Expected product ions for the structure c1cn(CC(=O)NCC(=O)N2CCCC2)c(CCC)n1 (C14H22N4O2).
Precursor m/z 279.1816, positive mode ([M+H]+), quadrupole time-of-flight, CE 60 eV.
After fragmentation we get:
<pre>
96.0685:100 C5H8N2+
109.0767:68 C6H9N2+
81.0452:29 C4H5N2+
123.0922:29 C7H11N2+
95.0610:28 C5H7N2+
180.1143:20 C9H14N3O+
82.0529:18 C4H6N2+
84.0815:17 C5H10N+
151.0870:17 C8H11N2O+
111.0920:8 C6H11N2+
99.0920:8 C5H11N2+
108.0683:6 C6H8N2+
107.0605:4 C6H7N2+
72.0815:2 C4H10N+
</pre>
